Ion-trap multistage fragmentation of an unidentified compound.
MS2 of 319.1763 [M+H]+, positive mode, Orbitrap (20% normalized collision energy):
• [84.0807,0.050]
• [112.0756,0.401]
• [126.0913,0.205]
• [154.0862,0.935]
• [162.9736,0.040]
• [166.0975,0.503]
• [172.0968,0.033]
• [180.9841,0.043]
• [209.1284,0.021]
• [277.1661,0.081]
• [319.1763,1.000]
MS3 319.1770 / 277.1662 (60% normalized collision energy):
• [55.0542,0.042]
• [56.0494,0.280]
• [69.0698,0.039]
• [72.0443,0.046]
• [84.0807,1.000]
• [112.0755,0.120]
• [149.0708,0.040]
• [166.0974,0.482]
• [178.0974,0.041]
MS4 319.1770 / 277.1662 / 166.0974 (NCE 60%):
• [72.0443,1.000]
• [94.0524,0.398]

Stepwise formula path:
C16H23N4O3+, minus C2H2O gives C14H21N4O2+, minus C6H9NO gives C8H12N3O+
Deduce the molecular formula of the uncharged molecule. C16H22N4O3. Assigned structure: CC(=O)N1CCCC(C(=O)Nc2cc(C(=O)N(C)C)ccn2)C1.
